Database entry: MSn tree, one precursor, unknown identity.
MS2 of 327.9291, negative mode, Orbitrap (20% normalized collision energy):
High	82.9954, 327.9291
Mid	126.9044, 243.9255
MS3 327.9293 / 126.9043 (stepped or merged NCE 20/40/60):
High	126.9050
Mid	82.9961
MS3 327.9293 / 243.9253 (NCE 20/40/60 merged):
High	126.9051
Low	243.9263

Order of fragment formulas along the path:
C11H7INOS-, minus C11H7NOS gives I-
C11H7INOS-, minus C4H4S gives C7H3INO-
Question: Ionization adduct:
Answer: [M-H]-
Question: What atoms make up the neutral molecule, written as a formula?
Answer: C11H8INOS
Question: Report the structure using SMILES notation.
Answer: O=C(Nc1ccc(I)cc1)c1cccs1
